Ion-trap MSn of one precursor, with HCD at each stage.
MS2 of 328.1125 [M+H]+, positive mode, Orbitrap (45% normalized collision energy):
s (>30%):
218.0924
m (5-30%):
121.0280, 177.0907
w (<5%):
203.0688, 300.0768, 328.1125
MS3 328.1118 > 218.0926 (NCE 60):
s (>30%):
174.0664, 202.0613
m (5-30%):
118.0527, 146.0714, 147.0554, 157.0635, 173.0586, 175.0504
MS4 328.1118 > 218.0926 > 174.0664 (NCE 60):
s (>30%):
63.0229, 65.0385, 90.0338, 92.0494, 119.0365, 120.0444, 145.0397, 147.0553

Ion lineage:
C17H18N3O2S+ -(C6H6S)-> C11H12N3O2+ -(C2H4O)-> C9H8N3O+
FORMULA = C17H17N3O2S
SMILES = COc1cc2ncnc(N3CCc4sccc4C3)c2cc1OC
